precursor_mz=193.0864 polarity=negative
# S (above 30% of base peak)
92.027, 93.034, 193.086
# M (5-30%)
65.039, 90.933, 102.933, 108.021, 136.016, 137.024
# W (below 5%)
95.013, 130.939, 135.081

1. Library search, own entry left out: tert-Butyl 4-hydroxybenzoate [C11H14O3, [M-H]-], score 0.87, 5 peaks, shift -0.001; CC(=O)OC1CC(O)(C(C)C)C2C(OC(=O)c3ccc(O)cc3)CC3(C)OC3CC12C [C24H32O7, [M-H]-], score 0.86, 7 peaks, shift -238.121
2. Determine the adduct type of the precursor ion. [M-H]-
3. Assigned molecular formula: C11H14O3
4. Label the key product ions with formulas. 136.016 C7H4O3-; 93.034 C6H5O-; 92.027 C6H4O-
5. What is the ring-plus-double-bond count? 5
6. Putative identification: Butyl 4-hydroxybenzoate
7. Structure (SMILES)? CCCCOC(=O)c1ccc(O)cc1
8. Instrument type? Orbitrap ID-X, MSn scans merged into one pseudo-MS2
9. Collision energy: stepped or merged NCE 20/30/40/60
